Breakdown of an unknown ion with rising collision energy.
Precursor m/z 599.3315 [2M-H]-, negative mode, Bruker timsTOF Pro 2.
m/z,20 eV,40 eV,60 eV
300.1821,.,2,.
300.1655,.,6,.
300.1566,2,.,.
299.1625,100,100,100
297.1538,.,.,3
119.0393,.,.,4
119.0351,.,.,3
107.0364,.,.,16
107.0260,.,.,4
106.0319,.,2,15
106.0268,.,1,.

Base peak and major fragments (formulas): 299.1625 C15H19N6O-, 107.0364 C4H3N4-. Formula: C15H20N6O. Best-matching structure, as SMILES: c1(C2OCCCC2CNc2[nH]ncc2C#N)cnn(CC)c1.
